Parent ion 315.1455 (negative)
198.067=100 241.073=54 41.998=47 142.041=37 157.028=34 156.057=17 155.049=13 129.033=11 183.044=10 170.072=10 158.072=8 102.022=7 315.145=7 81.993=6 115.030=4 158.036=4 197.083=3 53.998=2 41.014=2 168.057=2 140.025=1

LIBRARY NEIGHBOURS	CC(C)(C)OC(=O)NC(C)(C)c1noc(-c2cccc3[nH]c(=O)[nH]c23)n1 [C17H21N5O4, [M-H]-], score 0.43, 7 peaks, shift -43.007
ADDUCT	[M-H]-
FORMULA	C16H20N4O3
FRAGMENTS	241.073 C12H9N4O2-; 198.067 C11H8N3O-; 157.028 C8H3N3O-; 156.057 C9H6N3-; 155.049 C9H5N3-; 142.041 C8H4N3-; 129.033 C7H3N3-; 41.998 CNO-
SMILES	N1C(=O)C(NC(=O)OC(C)(C)C)C(C)Nc2cc(C#N)ccc21
INSTRUMENT	Orbitrap ID-X, MSn scans merged into one pseudo-MS2
COLLISION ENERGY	stepped or merged NCE 15/20/40/60
